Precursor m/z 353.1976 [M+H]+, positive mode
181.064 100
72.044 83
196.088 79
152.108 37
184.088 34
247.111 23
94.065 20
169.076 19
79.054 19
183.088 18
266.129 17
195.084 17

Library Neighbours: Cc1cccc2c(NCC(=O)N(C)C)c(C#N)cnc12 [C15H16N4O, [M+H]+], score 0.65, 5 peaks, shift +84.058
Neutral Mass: 352.1899
Formula: C20H24N4O2
Fragments: 196.088 C12H10N3+, 184.088 C11H10N3+, 152.108 C9H14NO+, 94.065 C6H8N+, 72.044 C3H6NO+
Smiles: Cc1ccc2ncc(C#N)c(N3CCCC(O)(CC(=O)N(C)C)C3)c2c1
Instrument: Bruker timsTOF Pro 2
Collision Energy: 60 eV
Ccs: 185.2
